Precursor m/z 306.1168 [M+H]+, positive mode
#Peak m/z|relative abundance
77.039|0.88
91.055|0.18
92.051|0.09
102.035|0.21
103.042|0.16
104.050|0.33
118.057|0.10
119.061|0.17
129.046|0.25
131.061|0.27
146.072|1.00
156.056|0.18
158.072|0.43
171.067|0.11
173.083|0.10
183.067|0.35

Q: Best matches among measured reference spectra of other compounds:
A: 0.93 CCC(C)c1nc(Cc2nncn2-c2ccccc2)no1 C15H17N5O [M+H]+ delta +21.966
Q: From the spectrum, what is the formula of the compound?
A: C14H13F2N5O
Q: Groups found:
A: benzene ring
Q: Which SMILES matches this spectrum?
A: n1ncn(-c2ccccc2)c1Cc1noc(CCC(F)F)n1
Q: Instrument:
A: Bruker timsTOF Pro 2
Q: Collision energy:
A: 60 eV
Q: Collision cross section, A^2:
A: 168.5
